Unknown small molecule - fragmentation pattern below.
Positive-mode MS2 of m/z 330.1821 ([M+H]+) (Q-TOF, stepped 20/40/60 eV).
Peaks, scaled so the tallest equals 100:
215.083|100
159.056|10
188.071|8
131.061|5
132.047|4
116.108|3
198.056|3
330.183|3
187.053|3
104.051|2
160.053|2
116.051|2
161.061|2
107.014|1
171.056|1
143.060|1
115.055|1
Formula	C18H23N3O3
Name	4-{[3-(2,3-dihydro-1,4-benzodioxin-6-yl)-1H-pyrazol-4-yl]methyl}-2-methyl-1,4-oxazepane
Smiles	CC1CN(Cc2c[nH]nc2-c2ccc3c(c2)OCCO3)CCCO1
